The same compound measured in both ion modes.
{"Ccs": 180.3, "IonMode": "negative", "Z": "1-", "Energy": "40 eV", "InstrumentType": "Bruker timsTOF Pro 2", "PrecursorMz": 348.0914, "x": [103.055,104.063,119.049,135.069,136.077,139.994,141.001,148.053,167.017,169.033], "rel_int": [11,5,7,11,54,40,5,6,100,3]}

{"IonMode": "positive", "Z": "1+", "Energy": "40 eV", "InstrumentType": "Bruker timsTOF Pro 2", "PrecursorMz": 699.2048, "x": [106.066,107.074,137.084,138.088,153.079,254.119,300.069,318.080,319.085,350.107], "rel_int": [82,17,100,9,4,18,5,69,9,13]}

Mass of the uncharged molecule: 349.0987 from 348.0914 as [M-H]-, 349.0988 from 699.2048 as [2M+H]+.
Q: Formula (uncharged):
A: C17H19NO5S
Q: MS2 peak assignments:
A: from the [2M+H]+ precursor, 350.107 C17H20NO5S+; 318.080 C16H16NO4S+; 137.084 C8H11NO+; 107.074 C7H9N+; 106.066 C7H8N+
Q: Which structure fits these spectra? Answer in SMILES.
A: COCc1cccc(NS(=O)(=O)c2ccc(CCC(=O)O)cc2)c1
